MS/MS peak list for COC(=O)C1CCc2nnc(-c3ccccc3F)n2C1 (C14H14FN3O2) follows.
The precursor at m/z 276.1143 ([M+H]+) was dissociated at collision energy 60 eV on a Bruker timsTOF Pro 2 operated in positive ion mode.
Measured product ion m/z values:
122.0406 999
102.0339 496
177.0701 264
78.0341 249
216.0933 193 C12H11FN3+
90.0342 83
95.0608 80
130.0401 79 C7H4N3+
Ion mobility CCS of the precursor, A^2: 157.5
